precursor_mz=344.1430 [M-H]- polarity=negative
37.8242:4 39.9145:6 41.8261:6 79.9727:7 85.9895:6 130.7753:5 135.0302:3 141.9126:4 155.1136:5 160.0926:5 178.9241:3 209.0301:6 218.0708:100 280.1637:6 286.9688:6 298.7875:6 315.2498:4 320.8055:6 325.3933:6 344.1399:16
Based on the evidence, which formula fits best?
C18H20FN3O3
Connectivity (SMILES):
Cn1nc(C(=O)NC2CCCCC2C(=O)O)cc1-c1ccc(F)cc1
MS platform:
Bruker timsTOF Pro 2
Which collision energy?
40 eV
Collision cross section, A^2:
201.2
